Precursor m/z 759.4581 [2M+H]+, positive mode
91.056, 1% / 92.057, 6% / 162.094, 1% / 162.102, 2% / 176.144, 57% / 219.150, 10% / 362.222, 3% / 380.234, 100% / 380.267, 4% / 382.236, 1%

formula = C23H29N3O2
smiles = c1cccc(CC2CCN(C(=O)NC(C)c3cccc(NC(C)=O)c3)CC2)c1
instrument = Bruker timsTOF Pro 2
collision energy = stepped 20/40/60 eV
ccs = 278.1
